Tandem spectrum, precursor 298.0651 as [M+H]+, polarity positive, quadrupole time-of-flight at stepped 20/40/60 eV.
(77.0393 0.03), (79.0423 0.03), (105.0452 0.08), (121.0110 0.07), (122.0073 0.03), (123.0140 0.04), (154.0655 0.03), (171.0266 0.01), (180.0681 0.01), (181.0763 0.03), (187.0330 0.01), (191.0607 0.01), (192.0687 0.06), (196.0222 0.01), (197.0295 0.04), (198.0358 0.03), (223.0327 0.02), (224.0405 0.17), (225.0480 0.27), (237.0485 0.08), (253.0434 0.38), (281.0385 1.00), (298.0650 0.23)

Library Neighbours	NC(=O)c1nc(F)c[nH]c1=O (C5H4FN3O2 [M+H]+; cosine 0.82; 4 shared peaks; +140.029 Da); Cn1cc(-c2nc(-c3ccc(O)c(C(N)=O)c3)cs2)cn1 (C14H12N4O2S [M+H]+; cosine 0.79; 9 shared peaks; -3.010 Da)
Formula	C15H11N3O2S
Neutral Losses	H3N (ammonia) to 281.0385; CH3NO (formamide (or NH3 + CO)) to 253.0434
Smiles	NC(=O)c1cc(-c2csc(-c3cccnc3)n2)ccc1O
